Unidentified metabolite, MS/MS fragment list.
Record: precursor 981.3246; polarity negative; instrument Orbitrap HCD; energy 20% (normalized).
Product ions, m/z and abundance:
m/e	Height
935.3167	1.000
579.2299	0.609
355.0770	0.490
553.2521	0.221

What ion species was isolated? [M+HCOO]-. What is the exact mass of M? 936.3250. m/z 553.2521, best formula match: C29H38ClN6OS-. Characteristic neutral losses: CH2O2 (formic acid from the adduct) to 935.3167. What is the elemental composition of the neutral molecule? C48H54Cl2N10O2S2. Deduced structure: Cc1sc2c(c1C)C(c1ccc(Cl)cc1)=NC(CC(=O)NCCCCCCCCCCNC(=O)CC1N=C(c3ccc(Cl)cc3)c3c(sc(C)c3C)-n3c(C)nnc31)c1nnc(C)n1-2.
